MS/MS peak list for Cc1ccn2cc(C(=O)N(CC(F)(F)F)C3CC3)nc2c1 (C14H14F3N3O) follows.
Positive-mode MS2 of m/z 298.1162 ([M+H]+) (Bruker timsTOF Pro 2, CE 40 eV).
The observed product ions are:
<pre>
177.0663  2
159.0557  100 = C9H7N2O+
131.0608  37 = C8H7N2+
104.0499  9
77.0392  4
</pre>
